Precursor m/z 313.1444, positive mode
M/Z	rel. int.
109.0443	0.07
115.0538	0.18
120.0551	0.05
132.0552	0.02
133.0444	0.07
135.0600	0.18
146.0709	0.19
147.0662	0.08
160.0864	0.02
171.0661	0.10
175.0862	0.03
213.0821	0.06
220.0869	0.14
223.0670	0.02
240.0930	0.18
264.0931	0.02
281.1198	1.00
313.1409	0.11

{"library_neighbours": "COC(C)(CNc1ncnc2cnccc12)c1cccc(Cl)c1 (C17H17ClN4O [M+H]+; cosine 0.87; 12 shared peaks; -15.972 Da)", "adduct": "[M+H]+", "formula": "C17H17FN4O", "neutral_losses": "CH4O (methanol) to 281.1198", "groups": "methoxy; benzene ring; pyridine; pyrimidine; aryl fluoride", "smiles": "COC(C)(CNc1ncnc2ncccc12)c1ccccc1F", "instrument": "Orbitrap ID-X", "collision_energy": "merged NCE 20/30/60"}
